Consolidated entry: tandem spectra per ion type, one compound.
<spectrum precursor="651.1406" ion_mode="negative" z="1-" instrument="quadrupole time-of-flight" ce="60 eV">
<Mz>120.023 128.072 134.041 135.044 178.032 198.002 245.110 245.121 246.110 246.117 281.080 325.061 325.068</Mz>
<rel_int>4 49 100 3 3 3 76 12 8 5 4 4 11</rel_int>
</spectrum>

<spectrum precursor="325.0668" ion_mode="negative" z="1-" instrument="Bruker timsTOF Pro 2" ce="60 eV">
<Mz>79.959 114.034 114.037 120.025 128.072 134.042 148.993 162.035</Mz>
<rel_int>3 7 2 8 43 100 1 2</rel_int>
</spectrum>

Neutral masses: 326.0739 from 651.1406 as [2M-H]-, 326.0741 from 325.0668 as [M-H]-.
Q: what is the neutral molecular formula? C14H15FN2O4S. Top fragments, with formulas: from the [2M-H]- precursor, 134.041 C8H5FN-, 128.072 C6H10NO2-. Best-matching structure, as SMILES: C1CCN(S(=O)(=O)Cc2ccc(F)cc2C#N)C(C(=O)O)C1.
